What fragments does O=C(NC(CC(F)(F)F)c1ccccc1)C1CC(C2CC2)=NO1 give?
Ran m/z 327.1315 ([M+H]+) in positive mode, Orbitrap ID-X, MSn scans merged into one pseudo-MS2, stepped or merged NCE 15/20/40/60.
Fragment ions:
109.045 = 100.0
173.057 = 50.6 = C9H8F3+
155.081 = 34.6 = C7H11N2O2+
83.029 = 20.6
41.039 = 14.1 = C3H5+
57.013 = 12.0
137.071 = 10.8 = C7H9N2O+
213.088 = 7.0
